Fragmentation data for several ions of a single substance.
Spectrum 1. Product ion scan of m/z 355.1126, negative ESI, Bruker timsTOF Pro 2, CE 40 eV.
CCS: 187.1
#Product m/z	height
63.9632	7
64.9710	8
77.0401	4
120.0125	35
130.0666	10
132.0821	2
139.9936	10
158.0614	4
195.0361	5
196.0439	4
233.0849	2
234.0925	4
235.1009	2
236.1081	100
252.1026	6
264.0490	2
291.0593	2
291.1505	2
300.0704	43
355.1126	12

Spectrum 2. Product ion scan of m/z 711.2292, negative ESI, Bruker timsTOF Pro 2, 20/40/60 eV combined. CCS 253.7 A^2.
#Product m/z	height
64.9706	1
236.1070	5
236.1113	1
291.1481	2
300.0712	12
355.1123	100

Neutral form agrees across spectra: 356.1199 from 355.1126 as [M-H]-, 356.1182 from 711.2292 as [2M-H]-.
Formula: C19H20N2O3S
Fragments: from the [M-H]- precursor, 300.0704 C16H14NO3S-, 236.1081 C16H14NO-, 139.9936 C6H4O2S-, 130.0666 C9H8N-, 120.0125 C3H6NO2S-
Smiles: O=C(c1cccc(S(=O)(=O)NC2CC2)c1)N1CCc2ccccc2C1
